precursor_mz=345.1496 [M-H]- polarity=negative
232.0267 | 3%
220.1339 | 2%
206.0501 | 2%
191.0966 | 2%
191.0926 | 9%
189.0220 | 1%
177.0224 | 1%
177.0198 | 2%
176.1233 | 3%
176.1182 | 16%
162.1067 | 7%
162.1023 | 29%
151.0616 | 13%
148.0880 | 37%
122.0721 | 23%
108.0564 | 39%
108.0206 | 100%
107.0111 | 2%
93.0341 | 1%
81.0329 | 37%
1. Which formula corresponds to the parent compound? C18H23ClN4O
2. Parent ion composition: C18H22ClN4O-
3. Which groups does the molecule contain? urea; benzene ring; pyrazole; aryl chloride
4. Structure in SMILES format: CCN(CCC1CC1)C(=O)Nc1cnn(Cc2ccc(Cl)cc2)c1
5. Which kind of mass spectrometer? Bruker timsTOF Pro 2
6. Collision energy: 40 eV
7. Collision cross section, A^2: 195.0
